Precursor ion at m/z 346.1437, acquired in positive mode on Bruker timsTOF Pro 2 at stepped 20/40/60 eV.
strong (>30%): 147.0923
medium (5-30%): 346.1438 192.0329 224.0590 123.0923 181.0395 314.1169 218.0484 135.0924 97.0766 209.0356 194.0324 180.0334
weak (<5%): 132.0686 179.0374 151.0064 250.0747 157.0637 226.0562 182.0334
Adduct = [M+H]+
Neutral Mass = 345.1356
Precursor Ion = C17H21ClN5O+
Fragments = 224.0590 C10H11ClN3O+, 192.0329 C9H7ClN3+, 147.0923 C9H11N2+
Formula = C17H20ClN5O
Groups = methoxy; aniline nitrogen; nitrile; pyridine; pyrrolidine; imidazole; aryl chloride
Smiles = COC1CC(c2nc(C)c(C)[nH]2)N(c2ncc(Cl)c(C)c2C#N)C1
